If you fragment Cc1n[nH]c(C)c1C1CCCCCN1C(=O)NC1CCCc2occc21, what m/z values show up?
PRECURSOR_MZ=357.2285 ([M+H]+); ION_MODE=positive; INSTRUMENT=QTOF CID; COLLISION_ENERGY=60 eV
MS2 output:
mzs = np.array([77.039, 79.054, 81.070, 91.054, 93.070, 97.076, 98.097, 103.054, 109.076, 119.050, 121.065, 135.092])
intensities = np.array([403, 74, 65, 384, 274, 126, 856, 390, 269, 43, 1000, 54])
